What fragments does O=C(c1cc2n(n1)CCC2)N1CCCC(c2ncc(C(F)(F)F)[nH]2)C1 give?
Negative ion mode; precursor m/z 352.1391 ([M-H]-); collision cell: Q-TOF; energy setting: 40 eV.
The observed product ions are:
+++ (30-100%): 128.0704 198.0856 218.0902 352.1371
++ (5-30%): 109.0462 262.1262 265.0901
